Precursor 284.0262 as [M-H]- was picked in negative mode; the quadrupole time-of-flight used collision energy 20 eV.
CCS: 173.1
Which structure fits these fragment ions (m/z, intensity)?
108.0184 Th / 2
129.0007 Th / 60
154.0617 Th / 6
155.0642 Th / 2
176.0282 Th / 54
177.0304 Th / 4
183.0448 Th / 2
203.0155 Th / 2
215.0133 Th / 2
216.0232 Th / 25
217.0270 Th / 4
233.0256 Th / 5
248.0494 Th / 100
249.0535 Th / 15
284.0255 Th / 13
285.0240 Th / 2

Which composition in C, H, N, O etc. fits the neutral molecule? C11H12ClN3O2S. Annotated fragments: 248.0494 C11H10N3O2S-, 233.0256 C10H7N3O2S-, 216.0232 C10H6N3OS-, 176.0282 C8H6N3S-, 154.0617 C6H8N3O2-. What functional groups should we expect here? amide, methoxy, thiophene, pyrazole, aryl chloride. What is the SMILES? COCC(=O)Nc1ccnn1Cc1ccc(Cl)s1.
